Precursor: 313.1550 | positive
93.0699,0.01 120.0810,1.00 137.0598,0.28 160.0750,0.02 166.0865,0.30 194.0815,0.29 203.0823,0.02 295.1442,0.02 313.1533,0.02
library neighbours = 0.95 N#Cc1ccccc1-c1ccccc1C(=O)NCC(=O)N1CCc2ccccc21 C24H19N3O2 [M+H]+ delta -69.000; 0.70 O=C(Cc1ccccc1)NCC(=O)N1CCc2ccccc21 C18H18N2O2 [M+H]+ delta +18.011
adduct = [M+H]+
candidate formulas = C18H20N2O3 (+1.1 ppm), C10H24N4O5S (+3.1 ppm), C16H25O4P (-4.2 ppm), C12H21N6O2P (+4.4 ppm); 37 CHNOPSFCl formulas within 10 ppm
formula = C18H20N2O3
precursor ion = C18H21N2O3+
fragments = 194.0815 C10H12NO3+, 166.0865 C9H12NO2+, 137.0598 C8H9O2+, 120.0810 C8H10N+
smiles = CC(C)c1ccoc1C(=O)NCC(=O)N1Cc2ccccc2C1
name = N-[2-(2,3-dihydro-1H-isoindol-2-yl)-2-oxoethyl]-3-(propan-2-yl)furan-2-carboxamide
instrument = Bruker timsTOF Pro 2
collision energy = 20 eV
ccs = 179.2
